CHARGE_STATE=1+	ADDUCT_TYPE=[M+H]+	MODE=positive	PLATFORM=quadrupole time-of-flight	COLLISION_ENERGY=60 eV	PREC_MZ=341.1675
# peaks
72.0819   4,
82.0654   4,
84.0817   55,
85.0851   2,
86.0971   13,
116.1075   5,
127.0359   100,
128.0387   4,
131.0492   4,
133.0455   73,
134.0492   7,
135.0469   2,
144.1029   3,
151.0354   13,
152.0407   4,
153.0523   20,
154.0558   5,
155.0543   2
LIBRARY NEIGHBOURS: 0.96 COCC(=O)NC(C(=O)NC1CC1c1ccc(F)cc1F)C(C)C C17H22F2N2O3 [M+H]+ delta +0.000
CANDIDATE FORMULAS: C17H22F2N2O3 (+1.1 ppm), C20H24N2OS (-2.1 ppm), C16H24N2O6 (-9.4 ppm); 45 CHNOPSFCl formulas within 10 ppm
FORMULA: C17H22F2N2O3
FRAGMENTS: 153.0523 C9H7F2+, 127.0359 C7H5F2+, 84.0817 C5H10N+
GROUPS: amide, methoxy, benzene ring, aryl fluoride
SMILES: COCC(=O)NC(C(=O)NC1CC1c1c(F)cccc1F)C(C)C
